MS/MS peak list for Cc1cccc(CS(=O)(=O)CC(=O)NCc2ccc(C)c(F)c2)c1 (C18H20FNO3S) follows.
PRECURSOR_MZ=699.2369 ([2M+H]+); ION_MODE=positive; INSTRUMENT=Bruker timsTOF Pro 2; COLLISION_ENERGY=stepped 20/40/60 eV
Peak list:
<mass_to_charge>105.0706 105.0744 123.0598</mass_to_charge>
<rel_int>34 17 100</rel_int>
CCS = 250.4
